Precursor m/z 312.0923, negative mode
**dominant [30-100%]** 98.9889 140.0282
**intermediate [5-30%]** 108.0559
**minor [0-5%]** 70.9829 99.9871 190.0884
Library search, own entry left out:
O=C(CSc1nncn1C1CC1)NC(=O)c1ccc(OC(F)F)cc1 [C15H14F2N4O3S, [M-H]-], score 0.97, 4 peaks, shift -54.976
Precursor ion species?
[M-H]-
Formula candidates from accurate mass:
C15H15N5OS (-0.5 ppm), C16H21Cl2NO (-1.4 ppm), C12H16FN5O2S (-4.1 ppm), C13H22Cl2FNO2 (-5.1 ppm); 44 CHNOPSFCl formulas within 10 ppm
Determine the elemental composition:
C15H15N5OS
Which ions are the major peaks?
140.0282 C5H6N3S-, 108.0559 C5H6N3-
Predicted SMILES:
N#Cc1ccccc1NC(=O)CCSc1nncn1C1CC1
Instrument:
Bruker timsTOF Pro 2
Collision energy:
40 eV
CCS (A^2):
170.1
